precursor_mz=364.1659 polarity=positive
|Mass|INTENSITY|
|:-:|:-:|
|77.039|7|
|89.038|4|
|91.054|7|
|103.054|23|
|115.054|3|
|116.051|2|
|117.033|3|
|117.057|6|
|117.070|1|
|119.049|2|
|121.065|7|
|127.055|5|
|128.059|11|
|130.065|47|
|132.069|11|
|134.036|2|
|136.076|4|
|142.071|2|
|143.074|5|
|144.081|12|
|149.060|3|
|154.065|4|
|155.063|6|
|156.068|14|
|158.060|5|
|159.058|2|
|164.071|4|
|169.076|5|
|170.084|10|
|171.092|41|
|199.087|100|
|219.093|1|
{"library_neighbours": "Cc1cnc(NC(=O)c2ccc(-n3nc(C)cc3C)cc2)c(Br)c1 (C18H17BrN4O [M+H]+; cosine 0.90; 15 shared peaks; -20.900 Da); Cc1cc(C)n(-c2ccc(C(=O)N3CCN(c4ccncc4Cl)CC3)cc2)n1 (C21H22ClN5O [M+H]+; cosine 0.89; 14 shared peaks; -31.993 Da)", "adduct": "[M+H]+", "neutral_mass": "363.1583", "candidate_formulas": "C12H23FN7O3P (+0.6 ppm), C21H21N3O3 (+0.9 ppm), C16H30ClN3S2 (+4.6 ppm), C14H26FN5OS2 (+6.5 ppm), C18H31Cl2NS (+8.8 ppm); 70 CHNOPSFCl formulas within 10 ppm", "formula": "C21H21N3O3", "precursor_ion": "C21H22N3O3+", "fragments": "199.087 C12H11N2O+, 171.092 C11H11N2+, 170.084 C11H10N2+, 156.068 C10H8N2+, 103.054 C8H7+", "smiles": "COC(=O)c1ccc(C)c(NC(=O)c2ccc(-n3nc(C)cc3C)cc2)c1", "instrument": "Bruker timsTOF Pro 2", "collision_energy": "60 eV", "ccs": "182.6"}
